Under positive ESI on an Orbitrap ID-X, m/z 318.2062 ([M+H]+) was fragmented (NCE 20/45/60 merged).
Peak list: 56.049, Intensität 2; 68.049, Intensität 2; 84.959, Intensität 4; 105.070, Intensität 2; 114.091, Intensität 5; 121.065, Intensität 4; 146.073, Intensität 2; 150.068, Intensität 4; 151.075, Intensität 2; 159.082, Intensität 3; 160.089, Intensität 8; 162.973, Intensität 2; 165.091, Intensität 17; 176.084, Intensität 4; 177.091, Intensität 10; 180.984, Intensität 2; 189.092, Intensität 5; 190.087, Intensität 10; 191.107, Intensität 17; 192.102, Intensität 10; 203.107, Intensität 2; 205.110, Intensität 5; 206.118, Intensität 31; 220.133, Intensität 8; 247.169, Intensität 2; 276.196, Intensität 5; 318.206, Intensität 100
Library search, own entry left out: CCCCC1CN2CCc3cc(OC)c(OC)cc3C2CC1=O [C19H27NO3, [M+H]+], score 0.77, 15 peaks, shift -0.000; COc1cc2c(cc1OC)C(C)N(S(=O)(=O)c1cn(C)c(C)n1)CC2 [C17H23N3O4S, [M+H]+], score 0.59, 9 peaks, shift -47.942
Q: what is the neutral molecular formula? C19H27NO3
Which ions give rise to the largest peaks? 206.118 C12H16NO2+, 192.102 C11H14NO2+, 191.107 C12H15O2+, 190.087 C11H12NO2+, 165.091 C10H13O2+
What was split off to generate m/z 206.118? C7H12O
Which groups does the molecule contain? ketone, methoxy, tertiary amine, benzene ring
What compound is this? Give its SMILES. COc1cc2c(cc1OC)C1C(CC(C)C)C(=O)CCN1CC2
